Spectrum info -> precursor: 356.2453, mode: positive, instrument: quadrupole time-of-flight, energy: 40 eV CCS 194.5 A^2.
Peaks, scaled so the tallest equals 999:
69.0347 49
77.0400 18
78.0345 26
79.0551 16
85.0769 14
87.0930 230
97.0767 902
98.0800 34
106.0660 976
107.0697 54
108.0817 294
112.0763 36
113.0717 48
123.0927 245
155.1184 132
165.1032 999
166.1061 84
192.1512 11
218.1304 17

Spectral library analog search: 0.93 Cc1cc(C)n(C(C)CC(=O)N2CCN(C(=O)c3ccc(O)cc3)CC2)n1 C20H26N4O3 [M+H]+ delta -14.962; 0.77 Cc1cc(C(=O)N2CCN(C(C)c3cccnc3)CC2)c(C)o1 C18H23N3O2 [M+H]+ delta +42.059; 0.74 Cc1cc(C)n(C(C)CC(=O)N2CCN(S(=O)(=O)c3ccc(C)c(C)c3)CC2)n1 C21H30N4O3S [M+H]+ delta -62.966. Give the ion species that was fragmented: [M+H]+. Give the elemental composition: C20H29N5O. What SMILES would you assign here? C(C(=O)N1CCN(C(C)c2cccnc2)CC1)C(C)n1nc(C)cc1C. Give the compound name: 3-(3,5-dimethyl-1H-pyrazol-1-yl)-1-{4-[1-(pyridin-3-yl)ethyl]piperazin-1-yl}butan-1-one.
